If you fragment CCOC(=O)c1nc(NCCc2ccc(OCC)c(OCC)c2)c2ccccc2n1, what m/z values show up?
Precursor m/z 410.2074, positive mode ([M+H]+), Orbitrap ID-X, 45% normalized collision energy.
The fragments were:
less abundant, 5-30% | 119.0490 [C8H7O+], 146.0711 [C8H8N3+], 193.1221 [C12H17O2+], 250.0974, 278.0924, 308.1390 [C18H18N3O2+], 338.1859 [C20H24N3O2+]
abundant, 30-100% | 137.0595 [C8H9O2+], 163.0752 [C10H11O2+], 165.0909 [C10H13O2+], 191.1064 [C12H15O2+], 336.1701 [C20H22N3O2+]
